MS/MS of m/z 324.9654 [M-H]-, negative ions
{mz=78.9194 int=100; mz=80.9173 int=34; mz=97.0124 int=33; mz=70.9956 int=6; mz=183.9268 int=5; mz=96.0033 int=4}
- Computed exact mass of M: 325.9725
- What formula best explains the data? C12H11BrN2O2S
- Annotated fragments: 183.9268 C5HBrN2O-, 97.0124 C5H5S-, 78.9194 Br-
- Which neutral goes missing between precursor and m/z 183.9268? C7H9OS
- Key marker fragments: 78.9194 = bromide
- Top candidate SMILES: Cc1ccsc1C(=O)Nc1cc(Br)c(=O)n(C)c1
- Which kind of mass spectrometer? Bruker timsTOF Pro 2
- CE: 60 eV
- Collision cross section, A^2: 166.0
